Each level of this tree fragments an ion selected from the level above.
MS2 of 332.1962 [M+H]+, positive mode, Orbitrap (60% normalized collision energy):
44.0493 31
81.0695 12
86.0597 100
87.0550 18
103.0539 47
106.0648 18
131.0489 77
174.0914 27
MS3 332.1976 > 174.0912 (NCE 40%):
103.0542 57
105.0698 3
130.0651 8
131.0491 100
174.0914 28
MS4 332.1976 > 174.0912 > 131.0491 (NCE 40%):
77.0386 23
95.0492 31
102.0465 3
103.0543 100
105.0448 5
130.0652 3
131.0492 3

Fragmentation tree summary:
C18H26N3O3+ -(C7H14N2O2)-> C11H12NO+ -(C2H5N)-> C9H7O+
1. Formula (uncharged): C18H25N3O3
2. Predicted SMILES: O=C1CC(c2ccccc2)N(C(=O)NC2CCC(O)CC2)CCN1
